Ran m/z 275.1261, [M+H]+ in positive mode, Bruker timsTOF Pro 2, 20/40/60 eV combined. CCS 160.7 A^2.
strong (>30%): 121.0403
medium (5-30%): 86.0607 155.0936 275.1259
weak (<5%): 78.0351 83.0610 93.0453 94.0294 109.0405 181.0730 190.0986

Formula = C12H14N6O2
Smiles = O=C(Nc1cccnc1)N1CC(O)C(n2ccnn2)C1
